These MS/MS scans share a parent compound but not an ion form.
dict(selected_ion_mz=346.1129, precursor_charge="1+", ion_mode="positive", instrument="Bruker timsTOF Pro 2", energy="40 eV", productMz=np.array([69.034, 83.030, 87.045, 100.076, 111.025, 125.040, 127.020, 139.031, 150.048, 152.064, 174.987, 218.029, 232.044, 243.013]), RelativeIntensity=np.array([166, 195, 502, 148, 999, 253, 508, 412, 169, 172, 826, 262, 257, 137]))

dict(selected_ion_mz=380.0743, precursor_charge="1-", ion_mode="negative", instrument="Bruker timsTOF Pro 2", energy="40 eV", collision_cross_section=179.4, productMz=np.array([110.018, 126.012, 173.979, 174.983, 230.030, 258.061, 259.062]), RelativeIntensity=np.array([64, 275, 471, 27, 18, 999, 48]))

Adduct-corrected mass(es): 345.1056 from 346.1129 as [M+H]+; 345.1049 from 380.0743 as [M+Cl]-.
- Molecular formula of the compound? C15H20FNO5S
- Fragment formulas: from the [M+Cl]- precursor, 258.061 C11H13FNO3S-
- Propose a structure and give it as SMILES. CN(C1CCC1)S(=O)(=O)c1ccc(OCCCC(=O)O)c(F)c1
- Known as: 4-{4-[cyclobutyl(methyl)sulfamoyl]-2-fluorophenoxy}butanoic acid
